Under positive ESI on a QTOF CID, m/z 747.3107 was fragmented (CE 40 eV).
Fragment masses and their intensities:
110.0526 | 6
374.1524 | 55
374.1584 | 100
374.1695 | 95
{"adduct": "[2M+H]+", "formula": "C19H18F3N5", "smiles": "Cc1cc(N2CCCC2C=Cc2ccccc2)n2nc(C(F)(F)F)nc2n1"}
